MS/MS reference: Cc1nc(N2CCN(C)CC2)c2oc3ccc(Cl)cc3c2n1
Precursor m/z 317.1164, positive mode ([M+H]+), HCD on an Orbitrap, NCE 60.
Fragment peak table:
Dominant [over 30%]: 260.0593 217.0167 219.0325 | Intermediate [5 to 30%]: 233.0482 84.0806 58.0650 192.0214 42.0338 220.0278 232.0404 193.0167 | Minor [up to 5%]: 246.0436
